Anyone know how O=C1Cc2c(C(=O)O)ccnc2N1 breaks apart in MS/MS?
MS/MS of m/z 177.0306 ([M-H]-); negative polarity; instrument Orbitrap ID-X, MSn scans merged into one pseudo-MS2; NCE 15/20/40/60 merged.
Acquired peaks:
strong (>30%): 133.0404
medium (5-30%): 177.0304 106.0296 90.0347 41.9983
